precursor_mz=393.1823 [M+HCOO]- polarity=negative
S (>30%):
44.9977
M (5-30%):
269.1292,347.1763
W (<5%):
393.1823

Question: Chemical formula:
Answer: C22H24N2O2
Question: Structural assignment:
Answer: CCn1cc(C(=O)NCC2(C(O)c3ccccc3)CC2)c2ccccc21
Question: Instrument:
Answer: Orbitrap ID-X, MSn scans merged into one pseudo-MS2
Question: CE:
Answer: stepped or merged NCE 15/20/40/60
